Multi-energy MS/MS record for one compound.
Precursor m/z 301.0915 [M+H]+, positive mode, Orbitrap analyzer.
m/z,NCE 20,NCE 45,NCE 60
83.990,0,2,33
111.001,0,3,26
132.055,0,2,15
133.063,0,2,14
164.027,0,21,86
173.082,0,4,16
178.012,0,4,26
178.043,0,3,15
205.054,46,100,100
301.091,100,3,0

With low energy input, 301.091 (C15H14FN4S+) is the prominent product ion; with high energy input, 205.054 (C9H9N4S+) is.
{"fragments": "205.054 C9H9N4S+, 173.082 C9H9N4+, 111.001 C4H3N2S+", "formula": "C15H13FN4S", "smiles": "Cc1cc(C)n(-c2nccnc2Sc2ccccc2F)n1", "name": "2-(3,5-dimethyl-1H-pyrazol-1-yl)-3-[(2-fluorophenyl)sulfanyl]pyrazine"}
